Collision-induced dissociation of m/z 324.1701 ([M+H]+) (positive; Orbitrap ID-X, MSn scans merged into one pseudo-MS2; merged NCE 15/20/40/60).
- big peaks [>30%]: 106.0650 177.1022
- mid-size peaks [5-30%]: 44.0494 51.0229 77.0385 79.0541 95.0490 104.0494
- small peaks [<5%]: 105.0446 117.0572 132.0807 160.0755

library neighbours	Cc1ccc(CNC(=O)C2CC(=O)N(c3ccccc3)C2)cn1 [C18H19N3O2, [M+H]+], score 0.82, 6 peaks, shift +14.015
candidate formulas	C16H25ClF3N (+0.2 ppm), C19H21N3O2 (-1.7 ppm), C12H21N9S (-3.8 ppm); 14 CHNOPSFCl formulas within 5 ppm
formula	C19H21N3O2
precursor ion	C19H22N3O2+
fragments	177.1022 C10H13N2O+, 106.0650 C7H8N+, 51.0229 C4H3+
diagnostic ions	77.0385 = phenyl
name	1-(3,5-DIMETHYLPHENYL)-3-(2-OXO-1-PHENYLPYRROLIDIN-3-YL)UREA
smiles	Cc1cc(C)cc(NC(=O)NC2CCN(c3ccccc3)C2=O)c1
